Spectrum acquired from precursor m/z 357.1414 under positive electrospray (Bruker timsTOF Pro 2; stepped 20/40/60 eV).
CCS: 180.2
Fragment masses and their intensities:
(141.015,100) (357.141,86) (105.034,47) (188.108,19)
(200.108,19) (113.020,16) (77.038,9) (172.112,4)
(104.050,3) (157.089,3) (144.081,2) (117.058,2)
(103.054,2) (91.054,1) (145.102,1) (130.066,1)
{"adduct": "[M+H]+", "neutral_mass": "356.1336", "precursor_ion": "C20H19F2N2O2+", "fragments": "172.112 C12H14N+, 141.015 C7H3F2O+, 113.020 C6H3F2+, 105.034 C7H5O+, 77.038 C6H5+", "diagnostic_ions": "105.034 = benzoyl, 77.038 = phenyl", "formula": "C20H18F2N2O2", "rdbe": "12", "groups": "amide; benzene ring; aryl fluoride", "smiles": "CC(C)(CNC(=O)c1ccc(F)cc1F)c1coc(-c2ccccc2)n1"}
